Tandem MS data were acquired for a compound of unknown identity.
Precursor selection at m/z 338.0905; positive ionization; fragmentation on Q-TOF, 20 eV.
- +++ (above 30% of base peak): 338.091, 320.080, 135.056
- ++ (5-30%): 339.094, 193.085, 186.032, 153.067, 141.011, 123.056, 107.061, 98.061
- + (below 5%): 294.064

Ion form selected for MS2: [M+H]+. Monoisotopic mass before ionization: 337.0829. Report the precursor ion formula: C15H17ClN3O4+. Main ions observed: 320.080 C15H15ClN3O3+, 186.032 C8H9ClNO2+, 153.067 C7H9N2O2+, 141.011 C7H6ClO+, 107.061 C6H7N2+. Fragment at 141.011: C7H6ClO+. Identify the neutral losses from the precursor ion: H2O (water) to 320.080. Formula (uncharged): C15H16ClN3O4. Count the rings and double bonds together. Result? 9. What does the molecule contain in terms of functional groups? amide, benzene ring, pyrazole, aryl chloride. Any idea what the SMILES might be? O=C(COc1ccccc1Cl)NC1COCC1Oc1cn[nH]c1.
